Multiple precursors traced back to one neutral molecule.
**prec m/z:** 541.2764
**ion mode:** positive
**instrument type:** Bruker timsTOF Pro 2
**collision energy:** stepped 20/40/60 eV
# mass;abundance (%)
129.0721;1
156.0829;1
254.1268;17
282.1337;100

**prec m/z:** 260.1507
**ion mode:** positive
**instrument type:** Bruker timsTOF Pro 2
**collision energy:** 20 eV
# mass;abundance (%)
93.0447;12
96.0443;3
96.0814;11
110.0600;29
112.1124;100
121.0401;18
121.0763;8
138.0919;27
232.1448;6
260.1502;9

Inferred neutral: 259.1436 from 541.2764 as [2M+Na]+; 259.1434 from 260.1507 as [M+H]+
Q: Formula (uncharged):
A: C13H17N5O
Q: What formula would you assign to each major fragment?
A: from the [M+H]+ precursor, 138.0919 C8H12NO+, 112.1124 C7H14N+, 110.0600 C6H8NO+, 96.0814 C6H10N+, 96.0443 C5H6NO+
Q: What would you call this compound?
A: 2,4-dimethyl-1-{[1,2,3,4]tetrazolo[1,5-a]pyridine-6-carbonyl}piperidine
Q: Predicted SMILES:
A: CC1CCN(C(=O)c2ccc3nnnn3c2)C(C)C1
